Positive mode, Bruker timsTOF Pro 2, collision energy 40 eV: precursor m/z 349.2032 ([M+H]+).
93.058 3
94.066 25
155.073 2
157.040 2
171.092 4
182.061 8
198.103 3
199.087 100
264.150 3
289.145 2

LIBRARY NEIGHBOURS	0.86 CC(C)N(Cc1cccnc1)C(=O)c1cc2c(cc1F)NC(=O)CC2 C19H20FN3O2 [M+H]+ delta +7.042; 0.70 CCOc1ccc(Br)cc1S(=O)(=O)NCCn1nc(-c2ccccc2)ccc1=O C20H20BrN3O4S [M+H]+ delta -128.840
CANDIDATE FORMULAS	C21H24N4O (+2.6 ppm), C13H25F5N4O (+3.1 ppm), C21H32S2 (+4.0 ppm); 32 CHNOPSFCl formulas within 10 ppm
FORMULA	C21H24N4O
FRAGMENTS	199.087 C12H11N2O+, 182.061 C12H8NO+, 94.066 C6H8N+
SMILES	CC(C)N(Cc1cccnc1)C(=O)c1ccc(N2CCCC2)c(C#N)c1
